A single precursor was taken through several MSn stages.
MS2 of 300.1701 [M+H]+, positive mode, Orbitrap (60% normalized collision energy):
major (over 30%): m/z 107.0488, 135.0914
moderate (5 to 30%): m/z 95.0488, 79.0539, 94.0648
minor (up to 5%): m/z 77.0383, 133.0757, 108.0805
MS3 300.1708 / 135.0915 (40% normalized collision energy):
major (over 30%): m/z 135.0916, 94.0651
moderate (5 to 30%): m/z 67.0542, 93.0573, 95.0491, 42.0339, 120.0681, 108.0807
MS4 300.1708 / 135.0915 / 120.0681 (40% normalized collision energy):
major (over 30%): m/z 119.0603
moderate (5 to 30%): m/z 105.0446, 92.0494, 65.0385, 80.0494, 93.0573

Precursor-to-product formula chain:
C17H22N3O2+, minus C9H11NO2 gives C8H11N2+, minus CH3 gives C7H8N2+
formula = C17H21N3O2
smiles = CN(Cc1cccc(O)c1)C(=O)C1CCc2cnn(C)c2C1
